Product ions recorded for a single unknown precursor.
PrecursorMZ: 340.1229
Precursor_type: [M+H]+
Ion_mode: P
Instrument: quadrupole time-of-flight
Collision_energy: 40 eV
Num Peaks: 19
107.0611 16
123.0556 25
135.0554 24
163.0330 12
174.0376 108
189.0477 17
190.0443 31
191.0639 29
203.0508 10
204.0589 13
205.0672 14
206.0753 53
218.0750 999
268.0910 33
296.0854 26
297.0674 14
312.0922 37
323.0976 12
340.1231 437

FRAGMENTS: 312.0922 C15H14N5OS+, 218.0750 C11H12N3S+, 206.0753 C10H12N3S+, 190.0443 C9H8N3S+, 174.0376 C10H8NS+
FORMULA: C17H17N5OS
SMILES: O=c1[nH]cnc2c1CCN(c1ncnc3sc4c(c13)CCCC4)C2
